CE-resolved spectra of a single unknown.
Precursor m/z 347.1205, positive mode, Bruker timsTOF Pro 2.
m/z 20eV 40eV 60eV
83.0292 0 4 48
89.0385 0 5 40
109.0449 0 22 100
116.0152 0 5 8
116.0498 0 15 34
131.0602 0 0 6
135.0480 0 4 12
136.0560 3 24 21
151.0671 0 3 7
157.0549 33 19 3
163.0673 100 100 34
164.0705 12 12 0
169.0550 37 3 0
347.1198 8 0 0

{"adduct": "[M+H]+", "fragments": "169.0550 C6H9N4S+; 157.0549 C5H9N4S+; 109.0449 C7H6F+; 89.0385 C7H5+", "formula": "C14H15FN8S", "smiles": "Cc1ccc(F)c(-n2nnnc2CSc2nnc(N)n2C2CC2)c1"}
